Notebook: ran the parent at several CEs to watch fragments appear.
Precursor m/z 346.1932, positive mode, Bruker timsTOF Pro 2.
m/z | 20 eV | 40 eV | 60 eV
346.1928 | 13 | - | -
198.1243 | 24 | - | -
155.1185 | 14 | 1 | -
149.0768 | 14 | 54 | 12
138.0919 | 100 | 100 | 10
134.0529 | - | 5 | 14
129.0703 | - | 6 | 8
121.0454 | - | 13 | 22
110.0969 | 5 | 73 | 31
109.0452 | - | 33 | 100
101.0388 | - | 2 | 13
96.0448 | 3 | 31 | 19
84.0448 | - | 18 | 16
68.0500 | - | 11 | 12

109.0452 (C7H6F+) becomes the base peak at high energy, while 138.0919 (C8H12NO+) holds that role at low energy.
Question: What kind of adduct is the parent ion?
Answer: [M+H]+
Question: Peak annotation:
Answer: 198.1243 C9H16N3O2+, 155.1185 C8H15N2O+, 149.0768 C10H10F+, 138.0919 C8H12NO+, 134.0529 C9H7F+, 121.0454 C8H6F+, 110.0969 C7H12N+, 109.0452 C7H6F+
Question: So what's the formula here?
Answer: C19H24FN3O2
Question: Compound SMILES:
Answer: CC1CC1N1CC(NC(=O)NC2(c3cccc(F)c3)CCC2)CC1=O
